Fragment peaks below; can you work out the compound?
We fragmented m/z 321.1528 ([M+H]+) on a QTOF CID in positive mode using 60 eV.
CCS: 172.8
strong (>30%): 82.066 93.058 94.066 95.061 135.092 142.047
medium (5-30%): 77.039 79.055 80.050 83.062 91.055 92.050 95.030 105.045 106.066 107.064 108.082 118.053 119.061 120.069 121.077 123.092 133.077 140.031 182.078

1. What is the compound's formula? C16H18F2N4O
2. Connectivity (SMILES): Cn1nccc1C1CCCN1CC(=O)Nc1ccc(F)cc1F
